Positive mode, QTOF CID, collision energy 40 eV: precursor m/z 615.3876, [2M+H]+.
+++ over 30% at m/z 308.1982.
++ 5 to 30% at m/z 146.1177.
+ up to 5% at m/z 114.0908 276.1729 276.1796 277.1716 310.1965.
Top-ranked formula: C16H25N3O3. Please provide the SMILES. COCC1CC(OC)CN1C(=O)Cc1n[nH]c2c1CCCC2.
